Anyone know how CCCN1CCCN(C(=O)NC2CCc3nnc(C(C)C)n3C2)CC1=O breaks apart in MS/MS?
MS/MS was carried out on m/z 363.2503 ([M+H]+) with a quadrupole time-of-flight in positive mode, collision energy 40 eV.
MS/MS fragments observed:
low abundance (<5%): 86.097 [C5H12N+]
less abundant (5-30%): 155.119 [C8H15N2O+] 164.119 [C9H14N3+] 363.251 [C18H31N6O2+]
abundant (>30%): 207.125 [C10H15N4O+]
CCS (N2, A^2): 183.3
